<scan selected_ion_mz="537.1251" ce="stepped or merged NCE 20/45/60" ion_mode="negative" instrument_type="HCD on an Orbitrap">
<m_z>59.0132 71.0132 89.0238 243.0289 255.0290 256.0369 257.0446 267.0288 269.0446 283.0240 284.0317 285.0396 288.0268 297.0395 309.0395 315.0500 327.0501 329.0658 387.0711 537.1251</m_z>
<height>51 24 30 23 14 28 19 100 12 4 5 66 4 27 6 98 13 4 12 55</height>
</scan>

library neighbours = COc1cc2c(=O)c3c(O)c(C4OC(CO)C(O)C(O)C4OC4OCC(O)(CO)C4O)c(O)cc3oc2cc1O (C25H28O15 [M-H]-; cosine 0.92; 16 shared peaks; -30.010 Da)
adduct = [M-H]-
formula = C24H26O14
fragments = 315.0500 C16H11O7-, 285.0396 C15H9O6-, 267.0288 C15H7O5-, 89.0238 C3H5O3-, 59.0132 C2H3O2-
diagnostic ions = 59.0132 = acetate or sugar cross-ring ion
class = Benzopyrans
groups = phenol, alcohol, benzene ring
smiles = O=c1c2cc(O)ccc2oc2cc(O)c(C3OC(CO)C(O)C(O)C3OC3OCC(O)(CO)C3O)c(O)c12
name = Sibiricaxanthone B
main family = Polygalaceae
